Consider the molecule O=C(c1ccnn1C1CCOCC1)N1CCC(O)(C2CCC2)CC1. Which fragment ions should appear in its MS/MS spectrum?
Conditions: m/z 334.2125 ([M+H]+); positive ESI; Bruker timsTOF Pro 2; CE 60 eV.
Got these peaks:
Big peaks (above 30% of base peak): 95.0249. Mid-size peaks (5-30%): 93.0709, 77.0390, 109.0405, 79.0546. Small peaks (below 5%): 91.0552, 206.0858, 67.0547, 138.1278.
